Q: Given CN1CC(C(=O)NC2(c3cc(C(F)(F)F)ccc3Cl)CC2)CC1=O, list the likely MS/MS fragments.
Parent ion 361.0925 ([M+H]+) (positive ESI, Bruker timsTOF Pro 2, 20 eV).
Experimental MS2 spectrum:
- 5-30%: 98.060; 126.055; 219.018; 298.045; 341.086
- >30%: 181.046; 236.045; 305.110; 318.050; 361.093
Collision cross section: 180.3
